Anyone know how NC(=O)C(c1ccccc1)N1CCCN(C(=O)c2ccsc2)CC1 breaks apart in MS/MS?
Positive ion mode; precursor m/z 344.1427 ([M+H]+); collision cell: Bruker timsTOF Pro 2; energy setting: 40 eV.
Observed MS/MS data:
> 30 %: 84.0811 [C5H10N+] 106.0655 [C7H8N+] 110.9904 [C5H3OS+] 180.0485 [C9H10NOS+]. 5–30 %: 79.0544 [C6H7+] 134.0608 [C8H8NO+] 145.0403 [C8H5N2O+] 168.0485 [C8H10NOS+] 194.0640 [C10H12NOS+] 211.0913 [C10H15N2OS+] 299.1216 [C17H19N2OS+].
CCS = 178.4
